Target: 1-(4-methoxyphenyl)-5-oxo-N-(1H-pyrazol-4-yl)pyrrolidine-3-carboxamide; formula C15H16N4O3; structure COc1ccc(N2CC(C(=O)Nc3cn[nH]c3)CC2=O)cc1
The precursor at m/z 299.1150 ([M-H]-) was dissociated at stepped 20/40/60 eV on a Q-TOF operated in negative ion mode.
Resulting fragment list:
# STRONG [above 30% of base peak]
164.047
# MEDIUM [5-30%]
108.020 / 134.025 / 136.052 / 299.116
